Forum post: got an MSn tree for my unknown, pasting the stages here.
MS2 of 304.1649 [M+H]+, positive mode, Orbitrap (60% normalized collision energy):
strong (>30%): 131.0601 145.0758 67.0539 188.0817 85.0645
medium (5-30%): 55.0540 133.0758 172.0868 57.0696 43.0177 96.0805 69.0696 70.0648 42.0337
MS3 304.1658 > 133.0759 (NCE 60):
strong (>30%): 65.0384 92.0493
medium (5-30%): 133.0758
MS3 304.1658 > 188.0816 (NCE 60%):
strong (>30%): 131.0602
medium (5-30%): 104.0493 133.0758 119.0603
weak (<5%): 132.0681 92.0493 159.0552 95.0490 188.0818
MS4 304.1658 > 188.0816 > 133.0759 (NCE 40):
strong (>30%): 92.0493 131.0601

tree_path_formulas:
C16H22N3O3+ -(C8H13NO3)-> C8H9N2+
C16H22N3O3+ -(C6H12O2)-> C10H10N3O+ -(C2HNO)-> C8H9N2+
Formula	C16H21N3O3
Smiles	COCc1nc2ccccc2n1CC(=O)NCC1CCCO1
